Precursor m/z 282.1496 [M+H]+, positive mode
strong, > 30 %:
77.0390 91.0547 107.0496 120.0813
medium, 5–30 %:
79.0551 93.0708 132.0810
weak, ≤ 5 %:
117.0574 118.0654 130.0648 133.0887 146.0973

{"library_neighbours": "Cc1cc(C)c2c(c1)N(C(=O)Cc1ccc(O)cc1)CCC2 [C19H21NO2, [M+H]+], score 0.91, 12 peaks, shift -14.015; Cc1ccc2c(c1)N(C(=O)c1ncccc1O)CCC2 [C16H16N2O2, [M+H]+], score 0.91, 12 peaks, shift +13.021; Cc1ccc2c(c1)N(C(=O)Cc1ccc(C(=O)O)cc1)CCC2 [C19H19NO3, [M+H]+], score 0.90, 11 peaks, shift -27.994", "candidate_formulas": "C18H19NO2 (+2.6 ppm), C13H20ClN5 (+5.7 ppm), C15H23NO2S (-9.3 ppm); 17 CHNOPSFCl formulas within 10 ppm", "formula": "C18H19NO2", "fragments": "132.0810 C9H10N+; 120.0813 C8H10N+; 107.0496 C7H7O+; 93.0708 C7H9+; 91.0547 C7H7+; 79.0551 C6H7+; 77.0390 C6H5+", "smiles": "Cc1ccc2c(c1)N(C(=O)Cc1ccc(O)cc1)CCC2", "instrument": "Bruker timsTOF Pro 2", "collision_energy": "60 eV", "ccs": "169.5"}
